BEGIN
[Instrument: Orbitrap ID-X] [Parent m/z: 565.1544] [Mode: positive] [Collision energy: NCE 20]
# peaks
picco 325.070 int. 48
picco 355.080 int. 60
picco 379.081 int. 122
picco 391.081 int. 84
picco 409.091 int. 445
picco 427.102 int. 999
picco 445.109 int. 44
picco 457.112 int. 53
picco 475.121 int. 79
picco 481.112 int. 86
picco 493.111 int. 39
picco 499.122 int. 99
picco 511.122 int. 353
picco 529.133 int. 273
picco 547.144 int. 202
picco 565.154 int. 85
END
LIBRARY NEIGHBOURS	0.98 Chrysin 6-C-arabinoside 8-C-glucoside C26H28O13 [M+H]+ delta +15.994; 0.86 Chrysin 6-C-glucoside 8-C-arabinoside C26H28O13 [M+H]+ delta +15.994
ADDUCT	[M+H]+
CANDIDATE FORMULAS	C18H29ClF3N6O7P (-0.8 ppm), C26H28O14 (-1.4 ppm), C29H26F5O4P (-3.1 ppm), C24H21FN10O4S (+3.4 ppm); 379 CHNOPSFCl formulas within 5 ppm
FORMULA	C26H28O14
SMILES	O=c1cc(-c2ccc(O)cc2)oc2c(C3OC(CO)C(O)C(O)C3O)c(O)c(C3OCC(O)C(O)C3O)c(O)c12
NAME	Vicenin-1
